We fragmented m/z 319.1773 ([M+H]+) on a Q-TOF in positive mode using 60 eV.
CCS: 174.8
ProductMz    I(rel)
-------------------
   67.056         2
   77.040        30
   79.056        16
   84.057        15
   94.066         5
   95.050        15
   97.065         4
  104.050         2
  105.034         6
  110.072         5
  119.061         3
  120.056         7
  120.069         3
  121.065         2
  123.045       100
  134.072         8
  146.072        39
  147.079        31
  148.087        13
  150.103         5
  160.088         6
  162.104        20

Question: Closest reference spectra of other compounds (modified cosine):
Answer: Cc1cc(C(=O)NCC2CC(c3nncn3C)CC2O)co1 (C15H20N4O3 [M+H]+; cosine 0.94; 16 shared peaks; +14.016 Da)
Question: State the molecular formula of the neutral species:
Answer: C16H22N4O3
Question: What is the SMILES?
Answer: CCc1ccoc1C(=O)NCC1CC(c2nncn2C)CC1O
